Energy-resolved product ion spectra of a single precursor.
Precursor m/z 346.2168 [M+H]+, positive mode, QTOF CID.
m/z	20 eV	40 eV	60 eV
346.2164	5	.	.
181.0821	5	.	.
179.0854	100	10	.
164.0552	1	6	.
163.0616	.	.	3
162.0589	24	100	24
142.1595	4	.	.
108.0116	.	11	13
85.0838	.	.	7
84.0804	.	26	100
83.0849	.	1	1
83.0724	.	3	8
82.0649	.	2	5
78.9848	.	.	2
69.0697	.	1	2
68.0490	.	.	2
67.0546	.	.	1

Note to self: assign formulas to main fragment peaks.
162.0589 C6H12NO2S+; 108.0116 C2H6NO2S+; 84.0804 C5H10N+
Determine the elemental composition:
C16H31N3O3S
Proper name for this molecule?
3-[(2-ethylcyclohexyl)methyl]-1-(1-methanesulfonylpiperidin-3-yl)urea
Which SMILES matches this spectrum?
CCC1CCCCC1CNC(=O)NC1CCCN(S(C)(=O)=O)C1
